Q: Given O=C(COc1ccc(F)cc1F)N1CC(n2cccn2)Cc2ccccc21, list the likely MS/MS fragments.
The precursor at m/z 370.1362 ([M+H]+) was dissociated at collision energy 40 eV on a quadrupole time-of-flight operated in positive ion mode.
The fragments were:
big peaks [30-100%]:
130.066 [C9H8N+] 131.073 [C9H9N+] 132.081 [C9H10N+] 143.031 [C7H5F2O+] 144.081 [C10H10N+] 172.076
mid-size peaks [5-30%]:
115.036 [C6H5F2+] 117.070 [C9H9+]
